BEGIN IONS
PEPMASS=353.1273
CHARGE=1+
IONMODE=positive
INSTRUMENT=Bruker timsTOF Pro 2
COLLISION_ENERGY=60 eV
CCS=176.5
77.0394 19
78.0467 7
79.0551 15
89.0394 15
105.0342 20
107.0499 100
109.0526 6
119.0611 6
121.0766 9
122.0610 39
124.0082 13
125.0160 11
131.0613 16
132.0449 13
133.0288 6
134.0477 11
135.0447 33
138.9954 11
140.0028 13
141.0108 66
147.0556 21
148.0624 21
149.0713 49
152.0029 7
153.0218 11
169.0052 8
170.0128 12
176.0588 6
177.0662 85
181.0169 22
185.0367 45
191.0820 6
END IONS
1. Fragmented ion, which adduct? [M+H]+
2. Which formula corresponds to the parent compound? C17H21ClN2O4
3. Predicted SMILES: COc1ccc(Cc2noc(C3CCOC(C)C3)n2)c(Cl)c1OC
